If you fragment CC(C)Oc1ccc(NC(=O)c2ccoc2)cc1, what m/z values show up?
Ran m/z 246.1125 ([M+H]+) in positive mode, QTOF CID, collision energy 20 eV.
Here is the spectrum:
95.013 (28)
108.045 (13)
136.040 (12)
204.066 (100)
246.113 (47)
Ion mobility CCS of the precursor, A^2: 159.7
